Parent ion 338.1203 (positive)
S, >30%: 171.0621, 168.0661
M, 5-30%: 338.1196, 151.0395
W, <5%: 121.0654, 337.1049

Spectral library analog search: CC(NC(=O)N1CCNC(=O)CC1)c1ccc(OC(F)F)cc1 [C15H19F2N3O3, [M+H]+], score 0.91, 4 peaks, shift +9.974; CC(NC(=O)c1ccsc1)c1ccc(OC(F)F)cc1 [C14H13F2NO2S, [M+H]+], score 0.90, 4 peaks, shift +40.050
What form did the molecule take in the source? [M+H]+
Which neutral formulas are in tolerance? C10H23ClF2N3O3P (-1.0 ppm), C17H17F2NO4 (+1.4 ppm), C20H19NO2S (-1.9 ppm), C12H15F4N5O2 (-9.4 ppm); 62 CHNOPSFCl formulas within 10 ppm
Chemical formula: C17H17F2NO4
Ion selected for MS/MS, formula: C17H18F2NO4+
Fragmentation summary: 171.0621 C9H9F2O+; 168.0661 C8H10NO3+; 151.0395 C8H7O3+
Best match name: N-{1-[4-(difluoromethoxy)phenyl]ethyl}-2-hydroxy-4-methoxybenzamide
2D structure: COc1ccc(C(=O)NC(C)c2ccc(OC(F)F)cc2)c(O)c1
MS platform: Bruker timsTOF Pro 2
Which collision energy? 20 eV
Collision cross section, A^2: 179.4
